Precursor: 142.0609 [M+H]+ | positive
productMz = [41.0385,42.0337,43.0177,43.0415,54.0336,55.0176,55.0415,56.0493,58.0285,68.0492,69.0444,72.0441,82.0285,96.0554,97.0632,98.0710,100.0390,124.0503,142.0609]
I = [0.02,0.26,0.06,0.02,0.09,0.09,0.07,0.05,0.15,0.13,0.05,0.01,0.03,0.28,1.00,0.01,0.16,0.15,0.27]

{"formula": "C5H7N3O2", "fragments": "124.0503 C5H6N3O+; 97.0632 C4H7N3+; 96.0554 C4H6N3+; 43.0177 C2H3O+", "rdbe": "4", "name": "2-(1-methyl-1H-1,2,3-triazol-5-yl)acetic acid", "smiles": "n1cc(CC(=O)O)n(C)n1", "instrument": "Orbitrap ID-X", "collision_energy": "NCE 45"}
